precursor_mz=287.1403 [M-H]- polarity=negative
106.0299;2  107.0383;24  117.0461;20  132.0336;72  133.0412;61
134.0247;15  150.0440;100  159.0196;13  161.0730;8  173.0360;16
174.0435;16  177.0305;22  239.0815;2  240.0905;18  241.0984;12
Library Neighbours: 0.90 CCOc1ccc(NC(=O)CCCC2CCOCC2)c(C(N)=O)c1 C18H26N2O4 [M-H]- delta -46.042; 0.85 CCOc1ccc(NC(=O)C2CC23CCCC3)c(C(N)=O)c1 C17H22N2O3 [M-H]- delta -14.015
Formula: C16H20N2O3
Precursor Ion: C16H19N2O3-
Fragments: 177.0305 C8H5N2O3-, 150.0440 C7H6N2O2-, 133.0412 C7H5N2O-, 132.0336 C7H4N2O-, 107.0383 C6H5NO-
Smiles: CCOc1ccc(NC(=O)CC2C=CCC2)c(C(N)=O)c1
Instrument: Bruker timsTOF Pro 2
Collision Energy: 40 eV
Ccs: 175.5
